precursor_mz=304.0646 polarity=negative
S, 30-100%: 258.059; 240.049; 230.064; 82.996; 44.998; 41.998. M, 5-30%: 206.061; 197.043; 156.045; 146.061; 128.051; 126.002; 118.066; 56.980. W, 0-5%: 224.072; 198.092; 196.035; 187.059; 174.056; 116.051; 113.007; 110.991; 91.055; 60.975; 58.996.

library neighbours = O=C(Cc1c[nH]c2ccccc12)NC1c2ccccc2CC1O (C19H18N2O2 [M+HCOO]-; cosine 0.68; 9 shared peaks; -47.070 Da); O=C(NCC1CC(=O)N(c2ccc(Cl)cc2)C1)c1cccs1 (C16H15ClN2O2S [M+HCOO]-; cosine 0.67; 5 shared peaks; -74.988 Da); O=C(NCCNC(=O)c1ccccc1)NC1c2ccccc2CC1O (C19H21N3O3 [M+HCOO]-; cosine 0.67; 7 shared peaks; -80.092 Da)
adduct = [M+HCOO]-
formula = C14H13NO2S
diagnostic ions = 41.998 = cyanate
smiles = O=C(NC1c2ccccc2CC1O)c1ccsc1
instrument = Orbitrap ID-X, MSn scans merged into one pseudo-MS2
collision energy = merged NCE 15/20/40/60
